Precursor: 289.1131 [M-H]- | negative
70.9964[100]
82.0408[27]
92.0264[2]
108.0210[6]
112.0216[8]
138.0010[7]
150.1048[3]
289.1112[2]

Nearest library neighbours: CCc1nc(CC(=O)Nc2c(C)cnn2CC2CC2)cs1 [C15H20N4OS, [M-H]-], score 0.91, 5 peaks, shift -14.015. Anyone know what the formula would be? C14H18N4OS. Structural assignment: Cc1nc(CC(=O)Nc2ccnn2C2CCCC2)cs1. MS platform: Bruker timsTOF Pro 2. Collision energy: 40 eV. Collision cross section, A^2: 174.9.
